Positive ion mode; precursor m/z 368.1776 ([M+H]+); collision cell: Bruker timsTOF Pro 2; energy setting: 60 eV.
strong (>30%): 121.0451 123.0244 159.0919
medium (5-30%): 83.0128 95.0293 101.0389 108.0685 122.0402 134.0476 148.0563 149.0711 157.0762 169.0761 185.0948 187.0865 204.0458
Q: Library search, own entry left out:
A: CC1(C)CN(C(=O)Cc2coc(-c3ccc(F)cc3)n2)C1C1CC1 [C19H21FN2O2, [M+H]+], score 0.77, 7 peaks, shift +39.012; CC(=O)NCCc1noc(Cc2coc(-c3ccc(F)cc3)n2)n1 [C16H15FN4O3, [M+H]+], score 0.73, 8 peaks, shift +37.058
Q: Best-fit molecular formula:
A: C21H22FN3O2
Q: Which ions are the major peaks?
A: 204.0458 C11H7FNO2+, 187.0865 C11H11N2O+, 159.0919 C10H11N2+, 148.0563 C9H7FN+, 95.0293 C6H4F+
Q: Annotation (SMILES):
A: CC(C)N(C)c1ccccc1NC(=O)Cc1coc(-c2ccc(F)cc2)n1
